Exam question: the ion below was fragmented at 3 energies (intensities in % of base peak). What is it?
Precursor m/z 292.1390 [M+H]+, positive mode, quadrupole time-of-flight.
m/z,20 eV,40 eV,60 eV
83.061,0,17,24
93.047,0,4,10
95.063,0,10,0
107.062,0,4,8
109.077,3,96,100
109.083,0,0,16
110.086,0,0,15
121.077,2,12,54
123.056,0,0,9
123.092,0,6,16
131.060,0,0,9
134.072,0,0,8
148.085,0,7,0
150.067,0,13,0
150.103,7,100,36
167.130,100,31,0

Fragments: 167.130 C8H15N4+; 150.103 C8H12N3+; 150.067 C7H8N3O+; 83.061 C4H7N2+
Formula: C11H16F3N5O
Smiles: n1(C)cnc(C2CN(C(=O)NCC(F)(F)F)CC2N)c1
